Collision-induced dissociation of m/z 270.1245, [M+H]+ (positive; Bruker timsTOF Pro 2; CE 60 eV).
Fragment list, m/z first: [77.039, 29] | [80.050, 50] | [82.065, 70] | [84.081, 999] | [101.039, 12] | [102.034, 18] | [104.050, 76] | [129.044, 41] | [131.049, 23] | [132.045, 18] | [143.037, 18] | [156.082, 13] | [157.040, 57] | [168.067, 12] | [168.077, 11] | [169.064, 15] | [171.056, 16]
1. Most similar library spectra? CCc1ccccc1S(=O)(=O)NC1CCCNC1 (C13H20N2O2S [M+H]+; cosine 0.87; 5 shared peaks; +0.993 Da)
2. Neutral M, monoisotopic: 269.1164
3. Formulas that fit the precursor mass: C15H15N3O2 (+3.0 ppm), C13H20NO3P (-3.2 ppm), C10H16ClN7 (+6.1 ppm), C7H20ClN7S (-6.4 ppm), C8H12FN9O (+8.7 ppm); 18 CHNOPSFCl formulas within 10 ppm
4. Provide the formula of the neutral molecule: C15H15N3O2
5. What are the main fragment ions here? 157.040 C9H5N2O+, 84.081 C5H10N+, 82.065 C5H8N+
6. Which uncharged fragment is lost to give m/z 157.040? C6H11NO
7. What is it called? 3-[3-(1-benzofuran-2-yl)-1,2,4-oxadiazol-5-yl]piperidine
8. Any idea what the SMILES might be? c1ccc2oc(-c3noc(C4CCCNC4)n3)cc2c1
